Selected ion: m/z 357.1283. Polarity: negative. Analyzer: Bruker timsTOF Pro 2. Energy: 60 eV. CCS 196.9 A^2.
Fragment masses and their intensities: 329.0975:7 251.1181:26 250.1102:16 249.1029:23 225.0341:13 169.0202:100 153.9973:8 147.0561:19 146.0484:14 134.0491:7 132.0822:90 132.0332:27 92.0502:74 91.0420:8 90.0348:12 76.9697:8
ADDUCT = [M-H]-
NEUTRAL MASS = 358.1351
PRECURSOR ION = C19H21N2O3S-
FORMULA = C19H22N2O3S
RDBE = 10
GROUPS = amide, aniline nitrogen, sulfonamide, benzene ring
SMILES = CS(=O)(=O)Nc1ccc(C(=O)NCC2(c3ccccc3)CCC2)cc1
